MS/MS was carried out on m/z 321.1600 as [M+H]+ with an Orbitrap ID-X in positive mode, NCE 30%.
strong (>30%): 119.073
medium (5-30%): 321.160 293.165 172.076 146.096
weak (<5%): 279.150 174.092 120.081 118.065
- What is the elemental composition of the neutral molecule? C20H20N2O2
- Canonical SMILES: C1(N2CCc3ccccc32)CC(=O)N(c2ccccc2CC)C1=O
